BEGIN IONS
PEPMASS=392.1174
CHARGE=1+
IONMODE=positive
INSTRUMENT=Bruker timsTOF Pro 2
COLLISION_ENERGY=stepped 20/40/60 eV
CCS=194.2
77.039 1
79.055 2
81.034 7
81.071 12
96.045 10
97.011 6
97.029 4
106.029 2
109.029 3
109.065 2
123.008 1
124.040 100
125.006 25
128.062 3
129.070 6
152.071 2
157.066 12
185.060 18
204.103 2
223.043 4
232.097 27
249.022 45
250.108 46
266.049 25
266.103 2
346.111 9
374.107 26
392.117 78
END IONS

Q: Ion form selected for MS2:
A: [M+H]+
Q: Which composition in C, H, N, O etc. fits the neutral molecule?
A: C19H21NO6S
Q: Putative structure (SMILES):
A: O=C(NC1CCC(C(=O)O)CC1)c1occc1CS(=O)(=O)c1ccccc1
